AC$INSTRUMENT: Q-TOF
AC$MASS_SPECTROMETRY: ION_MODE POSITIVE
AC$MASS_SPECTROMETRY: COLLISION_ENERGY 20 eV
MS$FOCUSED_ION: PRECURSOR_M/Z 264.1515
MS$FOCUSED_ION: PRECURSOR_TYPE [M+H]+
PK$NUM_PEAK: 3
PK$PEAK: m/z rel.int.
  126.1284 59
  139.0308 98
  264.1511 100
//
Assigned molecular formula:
C14H18FN3O
Putative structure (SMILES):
C1CN(C(=O)Nc2cncc(F)c2)CC12CCCC2
State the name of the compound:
N-(5-fluoropyridin-3-yl)-2-azaspiro[4.4]nonane-2-carboxamide
